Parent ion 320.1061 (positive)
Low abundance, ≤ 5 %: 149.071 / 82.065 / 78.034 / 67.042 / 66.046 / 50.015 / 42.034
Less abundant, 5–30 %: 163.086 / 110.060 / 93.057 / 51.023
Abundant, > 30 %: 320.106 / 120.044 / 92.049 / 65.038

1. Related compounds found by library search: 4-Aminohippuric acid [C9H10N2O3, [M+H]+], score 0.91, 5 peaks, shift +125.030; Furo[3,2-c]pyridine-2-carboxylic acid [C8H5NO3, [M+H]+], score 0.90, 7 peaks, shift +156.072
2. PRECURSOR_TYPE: [M+H]+
3. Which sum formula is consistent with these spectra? C15H17N3O3S
4. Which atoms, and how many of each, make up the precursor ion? C15H18N3O3S+
5. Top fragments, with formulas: 163.086 C9H11N2O+, 120.044 C7H6NO+, 93.057 C6H7N+, 92.049 C6H6N+, 42.034 C2H4N+
6. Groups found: amide; sulfonamide; benzene ring; pyridine
7. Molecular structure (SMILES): Cc1ccc(C(=O)NCCNS(=O)(=O)c2ccccc2)cn1
8. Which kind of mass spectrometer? Orbitrap ID-X, MSn scans merged into one pseudo-MS2
9. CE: merged NCE 20/40/45/60
